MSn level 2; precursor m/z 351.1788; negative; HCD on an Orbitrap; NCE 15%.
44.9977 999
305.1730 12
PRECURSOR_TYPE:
[M+HCOO]-
Formulas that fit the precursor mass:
C16H25F3O2 (-0.2 ppm), C14H22N6O2 (+0.6 ppm), C9H23ClN10 (+3.4 ppm), C9H22F4N6O (+4.8 ppm); 10 CHNOPSFCl formulas within 5 ppm
Determine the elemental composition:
C14H22N6O2
Output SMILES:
N(C(=O)Nc1cnn(C(C)(C)C)c1)C(C)(C)c1noc(C)n1
